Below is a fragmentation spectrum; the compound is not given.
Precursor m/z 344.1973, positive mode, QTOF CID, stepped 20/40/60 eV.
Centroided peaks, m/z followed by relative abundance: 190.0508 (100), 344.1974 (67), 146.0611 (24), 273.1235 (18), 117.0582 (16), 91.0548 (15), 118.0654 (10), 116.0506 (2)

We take [M+H]+, so the intact neutral weighs 344.1973 - 1.0073 = 343.1900 Da.
Against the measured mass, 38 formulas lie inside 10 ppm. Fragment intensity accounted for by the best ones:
C12H25N9OS -0.7 ppm, 90%
C19H25N3O3 +1.3 ppm, 100%
C13H26N7O2P +4.3 ppm, 100%
C12H22FN9O2 +5.8 ppm, 100%
C17H24F3N3O +8.4 ppm, 100%
Fragment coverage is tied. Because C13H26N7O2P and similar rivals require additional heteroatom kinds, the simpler C19H25N3O3 is chosen (+1.3 ppm; RDBE 9).
Identify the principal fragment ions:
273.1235 C15H17N2O3+, loss of pyrrolidine (C4H9N)
190.0508 C10H8NO3+, loss of C9H18N2
146.0611 C9H8NO+, loss of C10H18N2O2
118.0654 C8H8N+, loss of C11H18N2O3
117.0582 C8H7N+, loss of C11H19N2O3
91.0548 C7H7+, loss of C12H19N3O3
Assign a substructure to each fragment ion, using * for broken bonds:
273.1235 *C1CCCN(C(=O)c2ccc(N3CCOC3=O)cc2)C1
190.0508 *C(=O)c1ccc(N2CCOC2=O)cc1
Formula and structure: C19H25N3O3; C1CCCN1C1CCCN(C(=O)c2ccc(N3CCOC3=O)cc2)C1
